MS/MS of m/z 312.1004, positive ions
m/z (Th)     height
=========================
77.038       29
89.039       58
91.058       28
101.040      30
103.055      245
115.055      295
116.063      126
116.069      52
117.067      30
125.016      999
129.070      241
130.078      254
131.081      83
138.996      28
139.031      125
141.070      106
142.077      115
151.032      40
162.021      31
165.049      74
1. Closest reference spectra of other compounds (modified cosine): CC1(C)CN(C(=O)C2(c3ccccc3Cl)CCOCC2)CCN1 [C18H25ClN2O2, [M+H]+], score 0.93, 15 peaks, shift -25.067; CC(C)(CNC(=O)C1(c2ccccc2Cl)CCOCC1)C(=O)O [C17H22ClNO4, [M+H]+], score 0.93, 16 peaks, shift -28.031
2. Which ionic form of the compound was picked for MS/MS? [M+H]+
3. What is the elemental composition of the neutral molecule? C15H18ClNO4
4. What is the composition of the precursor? C15H19ClNO4+
5. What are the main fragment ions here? 130.078 C10H10+; 125.016 C7H6Cl+; 115.055 C9H7+
6. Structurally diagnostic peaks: 125.016 = chlorobenzyl
7. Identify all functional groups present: carboxylic acid, amide, benzene ring, aryl chloride
8. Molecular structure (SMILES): CN(CC(=O)O)C(=O)C1(c2ccccc2Cl)CCOCC1
9. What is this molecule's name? 2-{1-[4-(2-chlorophenyl)oxan-4-yl]-N-methylformamido}acetic acid
10. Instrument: Bruker timsTOF Pro 2
11. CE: 60 eV
12. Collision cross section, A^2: 240.6
